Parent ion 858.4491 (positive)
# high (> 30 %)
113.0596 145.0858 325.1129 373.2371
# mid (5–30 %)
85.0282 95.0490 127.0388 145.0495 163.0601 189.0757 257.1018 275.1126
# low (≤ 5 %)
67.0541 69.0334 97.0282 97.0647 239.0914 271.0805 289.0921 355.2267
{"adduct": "[M+NH4]+", "formula": "C42H64O17", "fragments": "373.2371 C23H33O4+; 325.1129 C12H21O10+; 257.1018 C12H17O6+; 163.0601 C6H11O5+; 145.0858 C7H13O3+; 145.0495 C6H9O4+; 113.0596 C6H9O2+; 95.0490 C6H7O+", "np_class": "Terpenoids > Steroids", "smiles": "COC1CC(OC2CCC3(C)C(CCC45CCC(C6=CC(=O)OC6)C(C)(CCC43)C5=O)C2)OC(C)C1OC1OC(COC2OC(CO)C(O)C(O)C2O)C(O)C(O)C1O", "main_family": "Apocynaceae", "instrument": "Orbitrap ID-X", "collision_energy": "20% (normalized)"}
